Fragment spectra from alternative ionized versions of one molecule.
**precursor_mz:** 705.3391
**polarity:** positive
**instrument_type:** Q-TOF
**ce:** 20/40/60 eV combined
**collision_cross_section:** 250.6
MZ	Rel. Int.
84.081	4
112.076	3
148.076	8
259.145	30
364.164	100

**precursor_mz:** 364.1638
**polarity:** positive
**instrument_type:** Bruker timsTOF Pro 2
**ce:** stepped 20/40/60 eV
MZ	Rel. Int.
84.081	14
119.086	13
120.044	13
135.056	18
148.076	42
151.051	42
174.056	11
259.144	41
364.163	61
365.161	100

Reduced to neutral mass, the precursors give 341.1749 from 705.3391 as [2M+Na]+, 341.1746 from 364.1638 as [M+Na]+.
1. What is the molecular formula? C19H23N3O3
2. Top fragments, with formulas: from the [2M+Na]+ precursor, 364.164 C19H23N3NaO3+; 259.145 C15H19N2O2+; 148.076 C9H10NO+; 84.081 C5H10N+
3. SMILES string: Cc1cc(CN2CC(C(=O)N3CCCCC3)Oc3ccccc32)no1
